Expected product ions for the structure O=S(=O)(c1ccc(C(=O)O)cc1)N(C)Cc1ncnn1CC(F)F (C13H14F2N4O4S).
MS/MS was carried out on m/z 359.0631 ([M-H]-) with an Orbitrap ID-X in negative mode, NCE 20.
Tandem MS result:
strong (>30%): 141.0012 [C6H5O2S-]
medium (5-30%): 251.0606 [C10H11N4O2S-] 359.0635 [C13H13F2N4O4S-]
